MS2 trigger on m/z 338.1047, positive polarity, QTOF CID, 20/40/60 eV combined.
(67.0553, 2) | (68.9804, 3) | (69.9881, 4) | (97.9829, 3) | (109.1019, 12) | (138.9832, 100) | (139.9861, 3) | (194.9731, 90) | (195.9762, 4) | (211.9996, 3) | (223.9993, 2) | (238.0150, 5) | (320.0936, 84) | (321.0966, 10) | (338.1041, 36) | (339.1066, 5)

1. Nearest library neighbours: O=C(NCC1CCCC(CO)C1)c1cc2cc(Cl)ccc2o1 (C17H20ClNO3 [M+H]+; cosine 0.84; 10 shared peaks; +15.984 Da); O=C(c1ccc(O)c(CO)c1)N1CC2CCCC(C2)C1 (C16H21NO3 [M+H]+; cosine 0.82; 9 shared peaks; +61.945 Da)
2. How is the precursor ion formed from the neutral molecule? [M+H]+
3. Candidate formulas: C11H19F4NO4S (+1.0 ppm), C14H18F3NO3S (+4.4 ppm), C16H17ClFN3O2 (-5.7 ppm), C11H16F5NO5 (+7.6 ppm); 70 CHNOPSFCl formulas within 10 ppm
4. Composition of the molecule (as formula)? C14H18F3NO3S
5. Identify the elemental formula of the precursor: C14H19F3NO3S+
6. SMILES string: CC1(C)CC(O)CCN(C(=O)c2ccc(SC(F)(F)F)o2)C1
